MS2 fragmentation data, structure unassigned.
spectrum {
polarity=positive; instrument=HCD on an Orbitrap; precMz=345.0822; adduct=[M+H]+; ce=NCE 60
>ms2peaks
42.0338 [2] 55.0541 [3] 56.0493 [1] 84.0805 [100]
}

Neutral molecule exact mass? 344.0750. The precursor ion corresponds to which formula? C18H18ClN2OS+. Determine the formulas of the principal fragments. 84.0805 C5H10N+. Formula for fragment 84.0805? C5H10N+. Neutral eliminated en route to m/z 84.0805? C13H8ClNOS. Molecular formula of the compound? C18H17ClN2OS. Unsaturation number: 11. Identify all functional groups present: amide, tertiary amine, benzene ring, pyrrolidine, aryl chloride. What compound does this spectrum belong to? 1-(2-chloro-10H-phenothiazin-10-yl)-2-(pyrrolidin-1-yl)ethanone. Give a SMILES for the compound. O=C(CN1CCCC1)N1c2ccccc2Sc2ccc(Cl)cc21.
